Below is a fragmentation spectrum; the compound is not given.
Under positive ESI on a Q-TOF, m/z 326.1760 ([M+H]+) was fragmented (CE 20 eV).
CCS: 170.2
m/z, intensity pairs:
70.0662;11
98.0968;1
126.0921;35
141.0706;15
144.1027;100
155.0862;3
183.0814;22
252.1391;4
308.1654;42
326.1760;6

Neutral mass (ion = [M+H]+): 326.1760 - 1.0073 = 325.1687 Da.
There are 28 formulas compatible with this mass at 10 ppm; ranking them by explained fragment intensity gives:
C20H23NO3 +2.9 ppm, 95%
C10H21F2N7O3 +4.1 ppm, 95%
C12H27N3O5S +4.9 ppm, 88%
Candidate C20H23NO3 preferred (+2.9 ppm, RDBE 10); candidates such as C10H21F2N7O3 achieve the same coverage only with more heteroatom kinds.
Going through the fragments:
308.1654 C20H22NO2+, loss of water (H2O)
183.0814 C13H11O+, loss of C7H13NO2
144.1027 C7H14NO2+, loss of C13H10O
141.0706 C11H9+, loss of C9H15NO3
126.0921 C7H12NO+, loss of C13H12O2
Conclusion: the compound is CC(CN(C(=O)CCc1ccc2ccccc2c1)C1CC1)C(=O)O, formula C20H23NO3.
